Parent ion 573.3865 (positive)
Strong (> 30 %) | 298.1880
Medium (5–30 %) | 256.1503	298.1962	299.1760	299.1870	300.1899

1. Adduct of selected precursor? [2M+Na]+
2. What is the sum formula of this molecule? C16H25N3O
3. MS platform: Bruker timsTOF Pro 2
4. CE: 20/40 eV combined
5. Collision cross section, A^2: 249.8
